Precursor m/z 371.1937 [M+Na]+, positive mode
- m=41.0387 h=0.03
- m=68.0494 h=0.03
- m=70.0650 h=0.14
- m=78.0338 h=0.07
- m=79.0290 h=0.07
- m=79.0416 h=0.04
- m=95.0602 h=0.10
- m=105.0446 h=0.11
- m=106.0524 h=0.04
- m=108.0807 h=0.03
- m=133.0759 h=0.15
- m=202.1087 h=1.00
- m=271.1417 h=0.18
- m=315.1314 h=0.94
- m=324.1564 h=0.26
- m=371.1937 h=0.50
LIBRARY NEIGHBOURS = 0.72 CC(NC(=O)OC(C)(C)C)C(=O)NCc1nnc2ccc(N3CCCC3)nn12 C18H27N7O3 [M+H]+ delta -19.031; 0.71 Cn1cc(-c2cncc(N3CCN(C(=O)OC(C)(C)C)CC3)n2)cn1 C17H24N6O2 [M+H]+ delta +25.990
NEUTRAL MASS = 348.2049
CANDIDATE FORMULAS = C17H30F2N2OS (-0.6 ppm), C19H28N2O4 (-1.2 ppm), C13H29N6O3P (+1.7 ppm), C14H28F4N2O3 (+2.5 ppm), C16H29FN2O5 (-4.5 ppm); 15 CHNOPSFCl formulas within 5 ppm
FORMULA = C19H28N2O4
NAME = Benzyl tert-Butyl ((1S,3S)-cyclohexane-1,3-diyl)dicarbamate
SMILES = CC(C)(C)OC(=O)NC1CCCC(NC(=O)OCc2ccccc2)C1
INSTRUMENT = Orbitrap ID-X, MSn scans merged into one pseudo-MS2
COLLISION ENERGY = merged NCE 20/30/40/60
